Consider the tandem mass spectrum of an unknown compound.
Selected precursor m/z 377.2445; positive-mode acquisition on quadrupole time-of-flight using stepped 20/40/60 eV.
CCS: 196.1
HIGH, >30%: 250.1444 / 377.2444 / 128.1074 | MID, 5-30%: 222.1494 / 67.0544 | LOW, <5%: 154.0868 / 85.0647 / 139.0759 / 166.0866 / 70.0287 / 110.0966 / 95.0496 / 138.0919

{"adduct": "[M+H]+", "formula": "C21H32N2O4", "smiles": "O=C(C1CCC(C(=O)N2CCOC3CCCC32)C1)N1CCOC2CCCC21"}
